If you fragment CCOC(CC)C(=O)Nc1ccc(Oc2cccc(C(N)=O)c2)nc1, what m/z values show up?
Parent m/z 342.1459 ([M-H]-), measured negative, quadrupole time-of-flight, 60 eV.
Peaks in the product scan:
[107.025, 19]
[108.034, 55]
[135.020, 100]
[136.042, 13]
CCS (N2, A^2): 189.0
